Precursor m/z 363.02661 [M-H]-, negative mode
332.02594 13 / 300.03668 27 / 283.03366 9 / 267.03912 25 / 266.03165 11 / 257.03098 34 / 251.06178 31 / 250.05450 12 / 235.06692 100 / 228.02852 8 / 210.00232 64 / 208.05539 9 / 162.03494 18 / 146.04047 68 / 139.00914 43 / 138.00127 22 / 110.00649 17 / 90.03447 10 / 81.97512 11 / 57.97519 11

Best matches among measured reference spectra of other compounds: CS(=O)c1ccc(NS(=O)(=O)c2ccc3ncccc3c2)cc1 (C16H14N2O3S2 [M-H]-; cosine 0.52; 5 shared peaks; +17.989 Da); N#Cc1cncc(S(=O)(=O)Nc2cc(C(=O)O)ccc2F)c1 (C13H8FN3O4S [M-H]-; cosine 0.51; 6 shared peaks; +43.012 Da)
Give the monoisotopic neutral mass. 364.0352
Which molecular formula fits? C16H13FN2O3S2
Rings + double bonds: 11
What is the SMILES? C[S+]([O-])c1cccc(NS(=O)(=O)c2ccc(F)c3ncccc23)c1
Instrument: Orbitrap ID-X
CE: 60% (normalized)
